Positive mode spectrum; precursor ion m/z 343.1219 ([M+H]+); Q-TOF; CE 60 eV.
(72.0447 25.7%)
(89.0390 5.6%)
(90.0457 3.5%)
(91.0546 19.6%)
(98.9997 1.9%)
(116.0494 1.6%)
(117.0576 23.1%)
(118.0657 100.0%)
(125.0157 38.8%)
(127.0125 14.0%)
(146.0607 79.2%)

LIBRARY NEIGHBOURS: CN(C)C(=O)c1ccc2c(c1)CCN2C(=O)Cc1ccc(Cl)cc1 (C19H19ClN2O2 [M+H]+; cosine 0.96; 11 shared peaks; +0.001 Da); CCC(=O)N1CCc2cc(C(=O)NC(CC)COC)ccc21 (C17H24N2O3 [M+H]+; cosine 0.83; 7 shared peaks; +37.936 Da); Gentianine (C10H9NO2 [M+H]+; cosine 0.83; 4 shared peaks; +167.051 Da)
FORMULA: C19H19ClN2O2
PRECURSOR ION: C19H20ClN2O2+
FRAGMENTS: 146.0607 C9H8NO+, 125.0157 C7H6Cl+, 118.0657 C8H8N+, 117.0576 C8H7N+, 91.0546 C7H7+, 90.0457 C7H6+, 89.0390 C7H5+, 72.0447 C3H6NO+
DIAGNOSTIC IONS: 125.0157 = chlorobenzyl; 91.0546 = benzyl/tropylium
SMILES: CN(C)C(=O)c1ccc2c(c1)CCN2C(=O)Cc1ccccc1Cl
